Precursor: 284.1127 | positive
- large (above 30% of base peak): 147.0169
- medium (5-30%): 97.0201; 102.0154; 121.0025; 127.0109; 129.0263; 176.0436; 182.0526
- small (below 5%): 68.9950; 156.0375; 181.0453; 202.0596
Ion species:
[M+H]+
Possible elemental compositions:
C12H12F3N5 (+3.3 ppm), C17H17NOS (+8.3 ppm), C7H15F2N7OS (+9.7 ppm); 21 CHNOPSFCl formulas within 10 ppm
Molecular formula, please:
C12H12F3N5
Determine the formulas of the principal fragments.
202.0596 C8H7F3N3+; 182.0526 C8H6F2N3+; 181.0453 C8H5F2N3+; 176.0436 C6H5F3N3+; 156.0375 C6H4F2N3+; 147.0169 C5H2F3N2+; 129.0263 C5H3F2N2+; 127.0109 C5HF2N2+
Which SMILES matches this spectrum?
c1c(C)cnn1C1CN(c2nccc(C(F)(F)F)n2)C1
MS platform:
Bruker timsTOF Pro 2
Which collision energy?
60 eV
